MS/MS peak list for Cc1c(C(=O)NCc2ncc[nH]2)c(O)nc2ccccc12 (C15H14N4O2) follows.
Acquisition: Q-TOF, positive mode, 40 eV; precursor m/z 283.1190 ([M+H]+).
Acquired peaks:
mass/charge    intensity      Annotation
186.0558       100            C11H8NO2+
130.0657       38             C9H8N+
81.0449        13             C4H5N2+
185.0716       4              C11H9N2O+
103.0544       3
